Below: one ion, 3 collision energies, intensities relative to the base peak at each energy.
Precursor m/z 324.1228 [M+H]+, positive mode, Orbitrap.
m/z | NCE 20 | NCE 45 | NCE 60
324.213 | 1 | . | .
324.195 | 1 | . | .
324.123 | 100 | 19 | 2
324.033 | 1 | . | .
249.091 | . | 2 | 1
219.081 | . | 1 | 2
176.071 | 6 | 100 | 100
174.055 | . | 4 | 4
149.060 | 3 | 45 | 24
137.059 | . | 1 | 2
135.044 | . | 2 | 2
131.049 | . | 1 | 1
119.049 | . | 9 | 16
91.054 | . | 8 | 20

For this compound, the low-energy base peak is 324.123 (C19H18NO4+) and the high-energy base peak is 176.071 (C10H10NO2+).
{"fragments": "176.071 C10H10NO2+, 149.060 C9H9O2+, 119.049 C8H7O+, 91.054 C7H7+", "formula": "C19H17NO4", "class": "Protoberberine alkaloids and derivatives", "smiles": "c1cc2c(c3c1CC1c4cc5c(cc4CCN1C3)OCO5)OCO2", "name": "(S)-Stylopine"}
